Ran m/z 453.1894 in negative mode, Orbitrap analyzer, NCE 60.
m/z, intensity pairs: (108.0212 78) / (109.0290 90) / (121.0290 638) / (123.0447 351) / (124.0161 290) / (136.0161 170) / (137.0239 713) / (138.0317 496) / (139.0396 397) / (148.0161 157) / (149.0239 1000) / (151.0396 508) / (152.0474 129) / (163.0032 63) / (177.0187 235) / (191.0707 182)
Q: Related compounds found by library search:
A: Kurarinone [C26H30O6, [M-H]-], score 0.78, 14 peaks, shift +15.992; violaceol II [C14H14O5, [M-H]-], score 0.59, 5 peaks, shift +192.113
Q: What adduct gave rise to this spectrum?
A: [M-H]-
Q: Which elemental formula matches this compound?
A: C26H30O7
Q: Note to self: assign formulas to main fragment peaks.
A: 151.0396 C8H7O3-; 149.0239 C8H5O3-; 138.0317 C7H6O3-; 137.0239 C7H5O3-; 121.0290 C7H5O2-
Q: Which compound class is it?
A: Phenylpropanoids and polyketides > Flavonoids > Flavans
Q: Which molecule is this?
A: Kushenol I
Q: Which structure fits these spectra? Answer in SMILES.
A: OC1C(=O)c2c(OC)cc(O)c(CC(CC=C(C)C)C(=C)C)c2OC1c1ccc(O)cc1O
Q: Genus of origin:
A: Sophora
